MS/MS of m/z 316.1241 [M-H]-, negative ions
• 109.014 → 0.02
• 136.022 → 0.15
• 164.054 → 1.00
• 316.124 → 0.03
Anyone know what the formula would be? C15H19N5OS. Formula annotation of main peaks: 164.054 C9H10NS-, 136.022 C7H6NS-. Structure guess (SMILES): C(C)(NC(=O)NC1CCSc2ccccc21)c1nncn1C. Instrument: Bruker timsTOF Pro 2. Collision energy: 20 eV. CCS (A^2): 176.0.
